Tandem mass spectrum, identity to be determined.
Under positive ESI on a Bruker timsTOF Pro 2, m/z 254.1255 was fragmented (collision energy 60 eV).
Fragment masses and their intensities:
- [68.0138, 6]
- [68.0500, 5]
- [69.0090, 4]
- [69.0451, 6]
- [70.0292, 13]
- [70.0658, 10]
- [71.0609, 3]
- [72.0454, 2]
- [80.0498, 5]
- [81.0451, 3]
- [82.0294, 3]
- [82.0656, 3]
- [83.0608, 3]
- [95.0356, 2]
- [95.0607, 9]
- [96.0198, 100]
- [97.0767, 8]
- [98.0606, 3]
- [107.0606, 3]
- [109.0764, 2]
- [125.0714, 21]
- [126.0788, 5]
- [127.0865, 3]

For [M+H]+ the neutral molecule weighs 254.1255 - 1.0073 = 253.1182.
Even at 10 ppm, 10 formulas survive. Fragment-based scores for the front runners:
C10H15N5O3 +2.9 ppm, 100%
C8H12FN9 -6.9 ppm, 94%
C10H15F4N3 -7.8 ppm, 71%
m/z 68.0138 -> C3H2NO+ (from C10H15N5O3); no match within C8H12FN9.
Top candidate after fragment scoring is C10H15N5O3 at +2.9 ppm with RDBE 6.
Product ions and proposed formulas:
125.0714 C6H9N2O+, loss of C4H7N3O2
97.0767 C5H9N2+, loss of C5H7N3O3
96.0198 C3H2N3O+, loss of C7H14N2O2
95.0607 C5H7N2+, loss of C5H9N3O3
70.0658 C4H8N+, loss of C6H8N4O3
70.0292 C3H4NO+, loss of C7H12N4O2
68.0138 C3H2NO+, loss of C7H14N4O2
These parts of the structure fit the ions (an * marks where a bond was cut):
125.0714 *CCN1CCN(*)CC1=O
96.0198 *C(=O)c1c[nH]nn1
Name: 1-(2-methoxyethyl)-4-(1H-1,2,3-triazole-4-carbonyl)piperazin-2-one; Formula: C10H15N5O3; SMILES: COCCN1CCN(C(=O)c2c[nH]nn2)CC1=O
